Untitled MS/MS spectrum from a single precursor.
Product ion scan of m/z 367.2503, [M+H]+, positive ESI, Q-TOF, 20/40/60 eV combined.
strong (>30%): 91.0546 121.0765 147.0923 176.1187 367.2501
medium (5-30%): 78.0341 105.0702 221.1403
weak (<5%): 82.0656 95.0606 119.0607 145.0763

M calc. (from [M+H]+): 367.2503 - 1.0073 = 366.2430 Da
Q: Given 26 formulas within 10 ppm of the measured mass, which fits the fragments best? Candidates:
C19H31FN4O2 -0.2 ppm, 100%
C22H30N4O +2.9 ppm, 100%
C19H34N4OS -6.3 ppm, 100%
Tie-break: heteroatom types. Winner C22H30N4O (+2.9 ppm, RDBE 10); runner-up C19H31FN4O2 needs more element kinds.
Fragment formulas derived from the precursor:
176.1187 C10H14N3+, loss of C12H17NO
147.0923 C9H11N2+, loss of C13H20N2O
121.0765 C7H9N2+, loss of C15H22N2O
105.0702 C8H9+, loss of C14H22N4O
91.0546 C7H7+, loss of C15H24N4O; benzyl/tropylium
Explained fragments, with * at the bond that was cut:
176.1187 *CN1CCN(c2ccccn2)CC1
147.0923 *CCN(CC*)c1ccccn1
105.0702 *CC(*)c1ccccc1
91.0546 *C(*)c1ccccc1
The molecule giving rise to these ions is c1ccccc1C(CC(C)C)NC(=O)CN1CCN(c2ccccn2)CC1 (C22H30N4O).
